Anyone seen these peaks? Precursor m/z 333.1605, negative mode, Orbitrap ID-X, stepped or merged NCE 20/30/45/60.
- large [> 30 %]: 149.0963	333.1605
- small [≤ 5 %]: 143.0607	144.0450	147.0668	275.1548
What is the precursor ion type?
[M-H]-
Proposed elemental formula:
C21H22N2O2
2D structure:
Cc1ccc(C(C)C)c(OCC(=O)Nc2cccc3ncccc23)c1
